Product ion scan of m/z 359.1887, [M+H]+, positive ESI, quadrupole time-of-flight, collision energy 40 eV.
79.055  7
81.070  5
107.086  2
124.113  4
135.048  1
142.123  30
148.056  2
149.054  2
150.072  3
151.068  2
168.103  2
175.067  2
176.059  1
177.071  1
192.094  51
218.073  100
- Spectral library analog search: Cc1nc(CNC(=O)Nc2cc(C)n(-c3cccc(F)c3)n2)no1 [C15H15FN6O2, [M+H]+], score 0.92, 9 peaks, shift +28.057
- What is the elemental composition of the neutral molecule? C19H23FN4O2
- Annotated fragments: 218.073 C11H9FN3O+; 192.094 C10H11FN3+; 142.123 C8H16NO+; 124.113 C8H14N+; 81.070 C6H9+
- Output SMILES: Cn1nc(NC(=O)N2CC3(CCC3)CC2CO)cc1-c1ccc(F)cc1
